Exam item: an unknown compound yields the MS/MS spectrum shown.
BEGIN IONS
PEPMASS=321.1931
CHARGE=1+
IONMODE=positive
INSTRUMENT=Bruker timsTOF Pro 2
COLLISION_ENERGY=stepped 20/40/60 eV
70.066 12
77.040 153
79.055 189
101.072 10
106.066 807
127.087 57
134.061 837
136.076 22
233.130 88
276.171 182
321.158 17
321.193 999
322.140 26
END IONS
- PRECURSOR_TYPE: [M+H]+
- Exact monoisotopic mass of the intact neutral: 320.1848
- Which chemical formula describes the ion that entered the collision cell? C16H25N4O3+
- Which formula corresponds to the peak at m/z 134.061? C8H8NO+
- Best-fit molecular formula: C16H24N4O3
- Identify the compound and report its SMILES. Cc1ccc(C(=O)N2CCOC(CN(C)CC(N)=O)C2)c(C)n1
